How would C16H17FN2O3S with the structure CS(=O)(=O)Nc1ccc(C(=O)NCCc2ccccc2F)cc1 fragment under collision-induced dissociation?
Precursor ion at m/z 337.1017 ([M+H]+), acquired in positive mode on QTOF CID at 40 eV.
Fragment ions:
peak_mz=258.1166 rel=20 label=C15H15FN2O+ | peak_mz=200.0196 rel=4 | peak_mz=198.0225 rel=79 label=C8H8NO3S+ | peak_mz=162.0795 rel=3 | peak_mz=149.0719 rel=6 | peak_mz=136.0636 rel=4 label=C7H8N2O+ | peak_mz=123.0608 rel=100 label=C8H8F+ | peak_mz=121.0287 rel=2 | peak_mz=119.0370 rel=56 label=C7H5NO+ | peak_mz=108.0446 rel=3 | peak_mz=106.0647 rel=5 label=C7H8N+ | peak_mz=103.0545 rel=76 label=C8H7+ | peak_mz=93.0574 rel=5 label=C6H7N+ | peak_mz=92.0499 rel=3 label=C6H6N+ | peak_mz=91.0415 rel=5 label=C6H5N+ | peak_mz=77.0387 rel=11 label=C6H5+
